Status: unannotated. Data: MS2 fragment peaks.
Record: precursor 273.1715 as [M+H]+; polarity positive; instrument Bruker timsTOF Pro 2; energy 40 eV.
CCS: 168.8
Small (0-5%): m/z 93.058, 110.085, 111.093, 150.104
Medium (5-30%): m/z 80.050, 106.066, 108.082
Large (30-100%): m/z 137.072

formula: C15H20N4O
smiles: Cc1c(C(=O)N(C)C(C)c2cccnc2)c(C)nn1C
